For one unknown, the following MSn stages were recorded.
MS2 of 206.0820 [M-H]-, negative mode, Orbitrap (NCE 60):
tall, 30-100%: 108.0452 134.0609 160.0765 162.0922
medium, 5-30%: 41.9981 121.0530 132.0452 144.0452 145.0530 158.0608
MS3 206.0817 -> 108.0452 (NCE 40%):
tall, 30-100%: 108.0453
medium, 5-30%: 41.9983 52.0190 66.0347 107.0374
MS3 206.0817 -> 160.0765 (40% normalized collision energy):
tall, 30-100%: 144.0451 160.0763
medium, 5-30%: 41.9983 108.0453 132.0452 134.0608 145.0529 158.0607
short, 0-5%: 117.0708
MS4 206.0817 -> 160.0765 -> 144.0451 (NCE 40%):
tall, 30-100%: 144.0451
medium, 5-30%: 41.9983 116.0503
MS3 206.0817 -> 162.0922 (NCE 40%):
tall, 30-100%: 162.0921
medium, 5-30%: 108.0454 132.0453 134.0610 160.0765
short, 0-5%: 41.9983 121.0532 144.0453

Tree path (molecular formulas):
C11H12NO3- -(C5H6O2)-> C6H6NO-
C11H12NO3- -(CH2O2)-> C10H10NO- -(CH4)-> C9H6NO-
C11H12NO3- -(CO2)-> C10H12NO-
- Best-fit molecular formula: C11H13NO3
- Structure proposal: O=C(O)c1cc2c([nH]c1=O)CCCCC2
